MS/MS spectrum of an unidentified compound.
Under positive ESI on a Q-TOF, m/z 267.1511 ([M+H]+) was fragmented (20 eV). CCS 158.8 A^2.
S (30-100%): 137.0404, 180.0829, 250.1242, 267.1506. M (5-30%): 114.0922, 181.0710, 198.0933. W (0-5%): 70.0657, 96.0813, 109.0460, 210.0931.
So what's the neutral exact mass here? 266.1431
Molecular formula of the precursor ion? C14H20FN2O2+
List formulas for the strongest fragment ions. 250.1242 C14H17FNO2+; 198.0933 C10H13FNO2+; 180.0829 C10H11FNO+; 137.0404 C8H6FO+; 114.0922 C6H12NO+
Assignment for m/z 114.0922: C6H12NO+
What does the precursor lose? H3N (ammonia) to 250.1242, C4H9NO (morpholine) to 180.0829
Chemical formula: C14H19FN2O2
What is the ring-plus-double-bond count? 6
Substructure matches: amide, primary amine, benzene ring, morpholine, aryl fluoride
Structure, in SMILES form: N1(C(=O)c2ccc(C)cc2F)CCOC(C(C)N)C1
